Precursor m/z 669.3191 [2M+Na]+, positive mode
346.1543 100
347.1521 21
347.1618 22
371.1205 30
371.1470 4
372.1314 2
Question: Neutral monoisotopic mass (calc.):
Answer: 323.1634
Question: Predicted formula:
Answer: C19H21N3O2
Question: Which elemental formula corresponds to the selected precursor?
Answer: C38H42N6NaO4+
Question: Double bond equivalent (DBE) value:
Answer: 11
Question: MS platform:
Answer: Bruker timsTOF Pro 2
Question: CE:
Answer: 20/40/60 eV combined
Question: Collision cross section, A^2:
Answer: 242.7
